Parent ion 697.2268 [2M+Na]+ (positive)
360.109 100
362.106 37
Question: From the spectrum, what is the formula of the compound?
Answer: C16H20ClN3O3
Question: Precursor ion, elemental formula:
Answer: C32H40Cl2N6NaO6+
Question: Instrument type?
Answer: Bruker timsTOF Pro 2
Question: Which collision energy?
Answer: 20 eV
Question: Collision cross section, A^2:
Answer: 248.8
